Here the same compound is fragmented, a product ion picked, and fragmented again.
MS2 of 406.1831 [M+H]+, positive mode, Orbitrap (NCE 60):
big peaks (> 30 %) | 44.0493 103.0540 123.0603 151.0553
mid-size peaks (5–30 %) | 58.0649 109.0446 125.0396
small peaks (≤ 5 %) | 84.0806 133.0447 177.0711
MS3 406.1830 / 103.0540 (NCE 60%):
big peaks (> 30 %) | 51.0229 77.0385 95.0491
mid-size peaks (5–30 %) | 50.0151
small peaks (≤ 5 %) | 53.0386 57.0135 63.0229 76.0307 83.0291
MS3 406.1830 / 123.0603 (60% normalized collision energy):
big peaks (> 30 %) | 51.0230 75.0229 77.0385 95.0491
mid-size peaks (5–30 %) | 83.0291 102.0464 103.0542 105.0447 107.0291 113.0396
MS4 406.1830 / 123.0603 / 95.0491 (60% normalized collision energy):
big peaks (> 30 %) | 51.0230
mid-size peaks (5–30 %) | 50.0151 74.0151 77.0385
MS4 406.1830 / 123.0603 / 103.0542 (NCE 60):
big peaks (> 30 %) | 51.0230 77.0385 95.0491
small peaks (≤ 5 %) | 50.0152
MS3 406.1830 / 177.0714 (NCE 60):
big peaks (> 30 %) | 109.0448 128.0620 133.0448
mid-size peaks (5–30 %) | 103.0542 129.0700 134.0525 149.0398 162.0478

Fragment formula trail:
C22H26F2NO4+, minus C14H19F2NO4 gives C8H7+
C22H26F2NO4+, minus C14H18FNO4 gives C8H8F+, minus FH gives C8H7+
C22H26F2NO4+, minus C11H16FNO3 gives C11H10FO+
Q: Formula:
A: C22H25F2NO4
Q: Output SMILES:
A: OC(CNCC(O)C1CCc2cc(F)ccc2O1)C1CCc2cc(F)ccc2O1
Q: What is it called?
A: Levonebivolol
